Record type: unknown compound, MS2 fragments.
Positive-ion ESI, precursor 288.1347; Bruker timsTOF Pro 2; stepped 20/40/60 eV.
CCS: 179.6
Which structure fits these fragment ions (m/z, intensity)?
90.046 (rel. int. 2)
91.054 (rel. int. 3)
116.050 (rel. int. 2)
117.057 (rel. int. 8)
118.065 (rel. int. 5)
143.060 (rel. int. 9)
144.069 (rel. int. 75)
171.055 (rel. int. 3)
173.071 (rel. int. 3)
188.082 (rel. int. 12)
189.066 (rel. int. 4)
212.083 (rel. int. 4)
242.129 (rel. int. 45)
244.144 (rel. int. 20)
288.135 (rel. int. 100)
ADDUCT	[M+H]+
FRAGMENTS	244.144 C14H18N3O+, 242.129 C14H16N3O+, 144.069 C9H8N2+
FORMULA	C15H17N3O3
NAME	(2S)-2-{[4-(1H-imidazol-1-yl)phenyl]formamido}-3-methylbutanoic acid
SMILES	CC(C)C(NC(=O)c1ccc(-n2ccnc2)cc1)C(=O)O
